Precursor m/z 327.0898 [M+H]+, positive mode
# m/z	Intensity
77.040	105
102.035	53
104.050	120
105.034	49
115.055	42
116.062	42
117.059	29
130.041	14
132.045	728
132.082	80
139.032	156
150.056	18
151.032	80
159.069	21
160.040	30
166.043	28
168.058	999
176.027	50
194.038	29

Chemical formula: C18H15ClN2O2. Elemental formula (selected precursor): C18H16ClN2O2+. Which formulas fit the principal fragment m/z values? 168.058 C9H11ClN+; 139.032 C8H8Cl+; 132.045 C8H6NO+; 104.050 C7H6N+; 77.040 C6H5+. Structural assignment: n1oc2ccccc2c1CC(=O)N1CCc2c(Cl)cccc2C1. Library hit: 2-(1,2-benzoxazol-3-yl)-1-(5-chloro-1,2,3,4-tetrahydroisoquinolin-2-yl)ethan-1-one. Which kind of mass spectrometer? Bruker timsTOF Pro 2. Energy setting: 40 eV. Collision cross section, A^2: 176.7.
